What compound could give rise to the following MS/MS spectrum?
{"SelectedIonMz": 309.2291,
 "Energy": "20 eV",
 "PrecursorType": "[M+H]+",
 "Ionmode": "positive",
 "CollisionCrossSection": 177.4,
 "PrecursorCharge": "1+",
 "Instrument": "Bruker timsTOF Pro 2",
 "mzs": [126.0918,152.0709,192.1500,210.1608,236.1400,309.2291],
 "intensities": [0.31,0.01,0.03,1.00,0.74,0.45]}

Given [M+H]+, one obtains M = 309.2291 - 1.0073 = 308.2218 Da.
Of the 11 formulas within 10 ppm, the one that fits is C16H28N4O2 (+1.9 ppm, RDBE 5).
Fragment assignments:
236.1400 C12H18N3O2+, loss of C4H11N
210.1608 C11H20N3O+, loss of C5H9NO
192.1500 C11H18N3+, loss of C5H11NO2
126.0918 C7H12NO+, loss of C9H17N3O
Likely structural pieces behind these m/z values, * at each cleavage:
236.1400 *C(=O)N1CCCC(CC(=O)NCC(C)C#N)C1
210.1608 *N1CCCC(CC(=O)NCC(C)C#N)C1
The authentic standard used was 3-{[(2-cyano-2-methylethyl)carbamoyl]methyl}-N-(2-methylpropyl)piperidine-1-carboxamide, C16H28N4O2, SMILES CC(C)CNC(=O)N1CCCC(CC(=O)NCC(C)C#N)C1.
